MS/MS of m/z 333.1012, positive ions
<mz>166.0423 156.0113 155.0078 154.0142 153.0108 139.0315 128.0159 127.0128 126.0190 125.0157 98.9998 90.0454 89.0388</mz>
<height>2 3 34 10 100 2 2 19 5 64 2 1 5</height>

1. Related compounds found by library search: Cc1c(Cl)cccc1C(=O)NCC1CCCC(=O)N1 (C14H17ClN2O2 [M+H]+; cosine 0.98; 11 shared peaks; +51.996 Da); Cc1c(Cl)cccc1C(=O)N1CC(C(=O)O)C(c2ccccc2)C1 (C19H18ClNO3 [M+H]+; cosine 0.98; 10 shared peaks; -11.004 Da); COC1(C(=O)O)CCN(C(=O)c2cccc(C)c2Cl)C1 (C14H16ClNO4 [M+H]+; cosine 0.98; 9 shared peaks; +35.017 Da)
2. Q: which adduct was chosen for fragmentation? [M+H]+
3. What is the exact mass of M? 332.0928
4. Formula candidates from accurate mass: C17H17ClN2O3 (+3.5 ppm), C15H13FN4O4 (+5.5 ppm), C10H22FN2O5PS (-9.6 ppm); 79 CHNOPSFCl formulas within 10 ppm
5. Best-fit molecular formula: C17H17ClN2O3
6. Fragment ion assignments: 153.0108 C8H6ClO+, 125.0157 C7H6Cl+, 89.0388 C7H5+
7. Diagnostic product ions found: 125.0157 = chlorobenzyl
8. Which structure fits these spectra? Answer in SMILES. COC(=O)CN(C(=O)c1cc(C)cc(Cl)c1)c1cccc(C)n1
9. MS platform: Bruker timsTOF Pro 2
10. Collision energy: 40 eV
11. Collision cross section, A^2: 176.5
